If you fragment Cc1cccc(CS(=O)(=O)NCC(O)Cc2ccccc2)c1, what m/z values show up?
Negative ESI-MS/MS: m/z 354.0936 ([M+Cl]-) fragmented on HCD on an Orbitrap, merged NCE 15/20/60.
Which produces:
+++, > 30 % at m/z 63.9619 [O2S-]	318.1157 [C17H20NO3S-].
++, 5–30 % at m/z 44.9977	214.0609	226.0537 [C10H12NO3S-].
